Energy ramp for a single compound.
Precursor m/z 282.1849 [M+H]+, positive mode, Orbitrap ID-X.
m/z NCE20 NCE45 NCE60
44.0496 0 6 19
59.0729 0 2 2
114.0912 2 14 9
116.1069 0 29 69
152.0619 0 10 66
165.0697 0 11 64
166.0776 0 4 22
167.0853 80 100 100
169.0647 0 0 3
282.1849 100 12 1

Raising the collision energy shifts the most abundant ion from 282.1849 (C19H24NO+) to 167.0853 (C13H11+).
{"formula": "C19H23NO", "smiles": "CN1CCC(OC(c2ccccc2)c2ccccc2)CC1", "name": "diphenylpyraline"}
